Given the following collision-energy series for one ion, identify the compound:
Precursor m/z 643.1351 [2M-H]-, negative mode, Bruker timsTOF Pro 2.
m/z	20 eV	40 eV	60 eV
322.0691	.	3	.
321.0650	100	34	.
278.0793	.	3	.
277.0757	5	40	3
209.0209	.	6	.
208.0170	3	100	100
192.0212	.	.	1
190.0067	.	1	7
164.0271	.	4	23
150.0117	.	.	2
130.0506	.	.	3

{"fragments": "321.0650 C15H14ClN2O4-; 277.0757 C14H14ClN2O2-; 164.0271 C9H7ClN-", "formula": "C15H15ClN2O4", "name": "4-[2-(6-chloro-1H-indol-1-yl)acetyl]morpholine-3-carboxylic acid", "smiles": "O=C(O)C1COCCN1C(=O)Cn1ccc2ccc(Cl)cc21"}
